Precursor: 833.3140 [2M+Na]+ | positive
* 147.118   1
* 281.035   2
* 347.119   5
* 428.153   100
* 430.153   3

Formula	C22H23N5OS
Smiles	CC(C)(C)c1ccc(CSc2nnc(-c3cnccn3)n2Cc2ccco2)cc1
Name	2-(5-{[(4-tert-butylphenyl)methyl]sulfanyl}-4-[(furan-2-yl)methyl]-4H-1,2,4-triazol-3-yl)pyrazine
Instrument	Bruker timsTOF Pro 2
Collision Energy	60 eV
Ccs	275.0
